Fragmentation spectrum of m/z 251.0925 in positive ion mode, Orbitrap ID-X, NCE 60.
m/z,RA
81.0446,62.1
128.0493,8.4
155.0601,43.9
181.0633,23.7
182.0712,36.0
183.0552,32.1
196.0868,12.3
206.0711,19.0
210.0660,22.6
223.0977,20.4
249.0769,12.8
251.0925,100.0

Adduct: [M+H]+
Precursor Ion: C14H11N4O+
Neutral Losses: C2H3N (acetonitrile) to 210.0660
Formula: C14H10N4O
Rdbe: 12
Smiles: Cc1[nH]c(=O)c(C#N)cc1-c1ccc2nccn2c1
Name: Olprinone
